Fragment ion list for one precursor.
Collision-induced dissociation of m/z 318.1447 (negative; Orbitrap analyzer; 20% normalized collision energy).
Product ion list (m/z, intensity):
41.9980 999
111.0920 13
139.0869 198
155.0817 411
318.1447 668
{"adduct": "[M-H]-", "formula": "C16H21N3O4", "smiles": "CCC(CC)C(=O)Nc1nonc1-c1ccc(OC)c(OC)c1", "name": "N-[4-(3,4-dimethoxyphenyl)-1,2,5-oxadiazol-3-yl]-2-ethylbutanamide"}
